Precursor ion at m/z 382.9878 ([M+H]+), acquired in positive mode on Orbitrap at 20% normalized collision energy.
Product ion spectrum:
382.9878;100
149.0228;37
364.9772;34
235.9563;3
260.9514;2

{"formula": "C14H11IN2O3", "smiles": "Cc1nc(NC(=O)c2ccc3c(c2)OCO3)ccc1I", "name": "N-(5-iodo-6-methylpyridin-2-yl)-1,3-benzodioxole-5-carboxamide"}
